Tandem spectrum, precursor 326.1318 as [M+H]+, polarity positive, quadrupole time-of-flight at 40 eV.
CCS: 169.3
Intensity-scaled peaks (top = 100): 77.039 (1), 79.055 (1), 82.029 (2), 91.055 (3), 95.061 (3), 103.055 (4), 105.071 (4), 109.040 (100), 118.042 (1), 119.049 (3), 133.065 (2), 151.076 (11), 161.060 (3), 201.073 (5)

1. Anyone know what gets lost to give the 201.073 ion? C5H7N3O
2. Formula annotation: C15H17F2N3O3
3. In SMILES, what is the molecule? COc1cc(CCNC(=O)c2cnn(C)c2)ccc1OC(F)F
